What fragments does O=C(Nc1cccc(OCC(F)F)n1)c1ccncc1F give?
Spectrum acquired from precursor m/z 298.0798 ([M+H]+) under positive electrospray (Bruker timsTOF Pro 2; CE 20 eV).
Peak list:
intense, above 30% of base peak: [98.0403 / 278.0741 / 298.0802]
moderate, 5-30%: [158.0420 / 198.0669 / 201.0477 / 258.0671 / 280.0692]
faint, below 5%: [124.0197 / 213.0534 / 250.0794]
CCS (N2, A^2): 156.0
